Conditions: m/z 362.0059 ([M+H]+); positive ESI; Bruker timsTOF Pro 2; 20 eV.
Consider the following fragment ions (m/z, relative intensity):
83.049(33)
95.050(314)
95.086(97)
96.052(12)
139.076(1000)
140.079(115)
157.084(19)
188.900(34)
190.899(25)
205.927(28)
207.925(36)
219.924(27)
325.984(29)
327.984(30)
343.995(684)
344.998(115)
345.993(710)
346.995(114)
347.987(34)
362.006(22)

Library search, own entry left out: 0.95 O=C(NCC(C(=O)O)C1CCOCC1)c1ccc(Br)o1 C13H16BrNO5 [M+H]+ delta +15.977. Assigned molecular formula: C13H16BrNO4S. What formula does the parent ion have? C13H17BrNO4S+. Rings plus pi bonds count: 6. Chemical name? 3-[(4-bromothiophen-2-yl)formamido]-2-(oxan-4-yl)propanoic acid. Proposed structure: O=C(NCC(C(=O)O)C1CCOCC1)c1cc(Br)cs1.
